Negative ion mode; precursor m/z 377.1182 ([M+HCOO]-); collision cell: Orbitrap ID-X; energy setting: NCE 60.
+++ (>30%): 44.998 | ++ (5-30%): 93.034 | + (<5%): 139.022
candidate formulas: C17H17F5O (+0.1 ppm), C17H20N2O3S (+1.6 ppm), C12H15F3N6O2 (-2.6 ppm), C15H25O4PS (-3.4 ppm), C14H24ClF3OS (+3.5 ppm); 37 CHNOPSFCl formulas within 5 ppm
formula: C17H20N2O3S
fragments: 93.034 C6H5O-
groups: ketone, urea, benzene ring, thiophene
smiles: C(Cc1ccc(C(C)=O)s1)NC(=O)NCCOc1ccccc1
name: 1-(2-(5-acetylthiophen-2-yl)ethyl)-3-(2-phenoxyethyl)urea
